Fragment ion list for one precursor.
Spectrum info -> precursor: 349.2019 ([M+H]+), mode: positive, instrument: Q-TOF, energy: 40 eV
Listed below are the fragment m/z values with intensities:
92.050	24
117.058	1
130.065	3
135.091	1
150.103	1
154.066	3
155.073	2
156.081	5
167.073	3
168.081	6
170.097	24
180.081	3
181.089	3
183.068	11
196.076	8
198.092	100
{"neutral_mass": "348.1950", "precursor_ion": "C21H25N4O+", "fragments": "198.092 C13H12NO+, 196.076 C13H10NO+, 181.089 C13H11N+, 180.081 C13H10N+, 170.097 C12H12N+, 168.081 C12H10N+, 156.081 C11H10N+, 92.050 C6H6N+", "formula": "C21H24N4O", "rdbe": "12", "groups": "tertiary amine, benzene ring, pyridine, pyrrolidine, pyrazole", "smiles": "Cn1cc(C2CCCN2Cc2ccccc2OCc2ccccn2)cn1", "name": "2-[(2-{[2-(1-methyl-1H-pyrazol-4-yl)pyrrolidin-1-yl]methyl}phenoxy)methyl]pyridine"}
